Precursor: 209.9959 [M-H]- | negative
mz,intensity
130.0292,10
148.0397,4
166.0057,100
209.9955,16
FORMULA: C9H6ClNO3
FRAGMENTS: 166.0057 C8H5ClNO-; 130.0292 C8H4NO-
SMILES: O=C1Cc2cc(C(=O)O)c(Cl)cc2N1
INSTRUMENT: Orbitrap ID-X
COLLISION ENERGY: NCE 30
